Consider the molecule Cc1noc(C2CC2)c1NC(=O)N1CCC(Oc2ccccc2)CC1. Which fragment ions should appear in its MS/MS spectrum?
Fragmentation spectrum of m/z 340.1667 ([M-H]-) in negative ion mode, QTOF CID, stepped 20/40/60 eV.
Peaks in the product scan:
93.035   1.00 (C6H5O-)
124.040   0.03 (C6H6NO2-)
164.059   0.15 (C8H8N2O2-)
202.134   0.02 (C12H16N3-)
246.125   0.07 (C13H16N3O2-)
299.141   0.02 (C17H19N2O3-)
340.168   0.16 (C19H22N3O3-)
